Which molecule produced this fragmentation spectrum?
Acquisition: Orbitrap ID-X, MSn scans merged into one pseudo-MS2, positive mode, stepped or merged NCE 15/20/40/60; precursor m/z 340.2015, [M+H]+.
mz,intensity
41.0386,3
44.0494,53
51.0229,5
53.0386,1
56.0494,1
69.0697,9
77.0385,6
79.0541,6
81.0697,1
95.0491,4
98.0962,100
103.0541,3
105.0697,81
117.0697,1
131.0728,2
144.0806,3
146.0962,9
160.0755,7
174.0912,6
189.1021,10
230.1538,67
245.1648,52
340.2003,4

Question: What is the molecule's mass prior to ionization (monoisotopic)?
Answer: 339.1947
Question: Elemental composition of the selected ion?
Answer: C20H26N3O2+
Question: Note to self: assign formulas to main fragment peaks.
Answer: 230.1538 C15H20NO+, 189.1021 C11H13N2O+, 160.0755 C10H10NO+, 146.0962 C10H12N+, 105.0697 C8H9+, 98.0962 C6H12N+, 69.0697 C5H9+, 44.0494 C2H6N+
Question: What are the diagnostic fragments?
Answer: 77.0385 = phenyl
Question: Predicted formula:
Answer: C20H25N3O2
Question: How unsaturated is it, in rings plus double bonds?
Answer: 10
Question: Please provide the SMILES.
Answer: Cc1ccc(CC(=O)N2CCCC(COc3ncc(C)cn3)C2)cc1
